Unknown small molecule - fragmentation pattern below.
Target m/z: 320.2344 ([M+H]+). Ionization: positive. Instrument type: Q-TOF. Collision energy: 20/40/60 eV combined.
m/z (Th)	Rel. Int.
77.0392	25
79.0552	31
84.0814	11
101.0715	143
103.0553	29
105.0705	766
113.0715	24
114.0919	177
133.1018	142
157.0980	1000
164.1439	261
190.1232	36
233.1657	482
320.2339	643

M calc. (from [M+H]+): 320.2344 - 1.0073 = 319.2271 Da
Even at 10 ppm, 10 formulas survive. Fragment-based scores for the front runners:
C15H30FN3O3 0.0 ppm, 44%
C18H29N3O2 +3.6 ppm, 100%
C15H33N3O2S -7.0 ppm, 43%
Best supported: C18H29N3O2, mass error +3.6 ppm, RDBE 6.
Taking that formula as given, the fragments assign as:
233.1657 C14H21N2O+, loss of morpholine (C4H9NO)
164.1439 C11H18N+, loss of C7H12N2O2
157.0980 C7H13N2O2+, loss of C11H17N
133.1018 C10H13+, loss of C8H17N3O2
114.0919 C6H12NO+, loss of C12H18N2O
105.0705 C8H9+, loss of C10H21N3O2
101.0715 C4H9N2O+, loss of C14H21NO
Answer: 3-methyl-3-[1-(4-methylphenyl)propan-2-yl]-1-[2-(morpholin-4-yl)ethyl]urea; C18H29N3O2; Cc1ccc(CC(C)N(C)C(=O)NCCN2CCOCC2)cc1
